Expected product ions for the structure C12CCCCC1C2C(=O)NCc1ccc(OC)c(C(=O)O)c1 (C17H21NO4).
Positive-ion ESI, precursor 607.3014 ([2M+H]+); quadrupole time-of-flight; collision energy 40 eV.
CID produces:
M/Z,abundance %,Ion
123.081,14,C8H11O+
135.044,8,C8H7O2+
152.106,2,C9H14NO+
165.056,67,C9H9O3+
286.145,100,C17H20NO3+
304.155,36,C17H22NO4+
